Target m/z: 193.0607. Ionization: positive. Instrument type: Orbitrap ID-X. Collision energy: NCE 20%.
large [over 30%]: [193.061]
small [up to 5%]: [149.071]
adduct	[M+H]+
formula	C9H8N2O3
precursor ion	C9H9N2O3+
groups	carboxylic acid, methoxy, pyridine, imidazole
smiles	COc1ccn2c(C(=O)O)cnc2c1
name	7-METHOXYIMIDAZO[1,2-A]PYRIDINE-3-CARBOXYLIC ACID
